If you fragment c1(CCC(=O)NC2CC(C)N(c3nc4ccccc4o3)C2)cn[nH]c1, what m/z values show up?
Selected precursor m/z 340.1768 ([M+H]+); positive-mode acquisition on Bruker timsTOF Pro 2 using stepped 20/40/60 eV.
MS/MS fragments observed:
strong [above 30% of base peak]: 340.178
medium [5-30%]: 81.045,84.081,135.056,159.056,161.072,176.083,201.103,218.130
weak [below 5%]: 95.061,147.056,206.129
